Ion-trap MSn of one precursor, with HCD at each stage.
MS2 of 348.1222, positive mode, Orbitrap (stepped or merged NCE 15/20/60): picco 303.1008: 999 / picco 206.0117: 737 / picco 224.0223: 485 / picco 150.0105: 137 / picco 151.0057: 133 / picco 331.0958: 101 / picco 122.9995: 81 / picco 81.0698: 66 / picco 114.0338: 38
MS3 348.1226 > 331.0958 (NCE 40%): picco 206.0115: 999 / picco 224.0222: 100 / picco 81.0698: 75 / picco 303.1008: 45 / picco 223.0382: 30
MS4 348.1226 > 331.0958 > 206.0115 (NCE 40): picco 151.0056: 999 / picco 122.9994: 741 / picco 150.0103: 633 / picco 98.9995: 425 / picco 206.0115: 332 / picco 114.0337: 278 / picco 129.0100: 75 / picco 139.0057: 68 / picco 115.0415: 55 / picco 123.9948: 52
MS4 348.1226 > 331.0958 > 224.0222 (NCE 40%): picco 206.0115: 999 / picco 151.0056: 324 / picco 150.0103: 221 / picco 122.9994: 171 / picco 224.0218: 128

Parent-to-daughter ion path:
C16H19ClN5O2+ -(H3N)-> C16H16ClN4O2+ -(C7H11NO)-> C9H5ClN3O+
Adduct: [M+H]+
Give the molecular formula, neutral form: C16H18ClN5O2
What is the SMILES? NC(=O)C1(NC(=O)c2cnn(-c3ccc(Cl)cc3)n2)CCCCC1
